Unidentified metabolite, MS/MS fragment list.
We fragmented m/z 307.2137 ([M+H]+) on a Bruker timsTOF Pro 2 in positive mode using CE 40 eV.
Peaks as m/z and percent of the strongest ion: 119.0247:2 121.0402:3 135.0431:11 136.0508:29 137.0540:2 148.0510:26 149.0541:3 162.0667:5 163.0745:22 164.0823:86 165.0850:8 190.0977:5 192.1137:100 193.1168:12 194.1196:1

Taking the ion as [M+H]+, the neutral mass is 307.2137 - 1.0073 = 306.2064 Da.
Taking C16H26N4O2 from the 11 candidates at 10 ppm (+2.8 ppm error, RDBE 6).
So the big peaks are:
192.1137 C10H14N3O+, loss of C6H13NO
190.0977 C10H12N3O+, loss of C6H15NO
164.0823 C8H10N3O+, loss of C8H17NO
162.0667 C8H8N3O+, loss of C8H19NO
148.0510 C7H6N3O+, loss of C9H21NO
136.0508 C6H6N3O+, loss of C10H21NO
121.0402 C6H5N2O+, loss of C10H22N2O
Give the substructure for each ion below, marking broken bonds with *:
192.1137 *C(=O)Nc1ccc(N(CC)CC)nc1
190.0977 *C(=O)Nc1ccc(N(CC)CC)nc1
121.0402 *C(=O)Nc1ccc(*)nc1
This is N-[6-(diethylamino)pyridin-3-yl]-2,6-dimethylmorpholine-4-carboxamide (C16H26N4O2): CCN(CC)c1ccc(NC(=O)N2CC(C)OC(C)C2)cn1
FYI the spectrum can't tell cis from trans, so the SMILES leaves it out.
